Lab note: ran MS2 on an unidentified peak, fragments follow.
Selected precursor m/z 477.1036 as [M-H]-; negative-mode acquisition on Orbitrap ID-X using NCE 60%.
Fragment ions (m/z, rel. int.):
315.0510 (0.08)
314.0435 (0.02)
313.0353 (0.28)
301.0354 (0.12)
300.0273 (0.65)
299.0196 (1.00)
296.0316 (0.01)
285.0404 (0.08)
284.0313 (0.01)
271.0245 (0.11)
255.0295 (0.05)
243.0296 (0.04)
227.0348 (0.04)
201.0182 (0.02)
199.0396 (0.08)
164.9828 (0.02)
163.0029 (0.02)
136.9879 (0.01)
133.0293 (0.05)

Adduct [M-H]- -> M = 477.1036 + 1.0073 = 478.1109 Da
Of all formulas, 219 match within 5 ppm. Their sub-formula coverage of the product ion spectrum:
C23H21ClF2N2O5 +0.4 ppm, 98%
C22H22O12 -0.5 ppm, 98%
C22H21F2N2O6P +0.7 ppm, 97%
Parsimony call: C22H22O12 (-0.5 ppm, RDBE 12) beats C23H21ClF2N2O5, which covers the fragments equally but needs more heteroatom kinds.
Going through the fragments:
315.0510 C16H11O7-, loss of an anhydrohexose (C6H10O5)
313.0353 C16H9O7-, loss of C6H12O5
301.0354 C15H9O7-, loss of C7H12O5
300.0273 C15H8O7-, loss of C7H13O5
299.0196 C15H7O7-, loss of C7H14O5
285.0404 C15H9O6-, loss of C7H12O6
271.0245 C14H7O6-, loss of C8H14O6
255.0295 C14H7O5-, loss of C8H14O7
243.0296 C13H7O5-, loss of C9H14O7
Final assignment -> Nepitrin, C22H22O12, COc1c(OC2OC(CO)C(O)C(O)C2O)cc2oc(-c3ccc(O)c(O)c3)cc(=O)c2c1O
Biosynthetic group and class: Shikimates and Phenylpropanoids; Flavonoids; Flavones
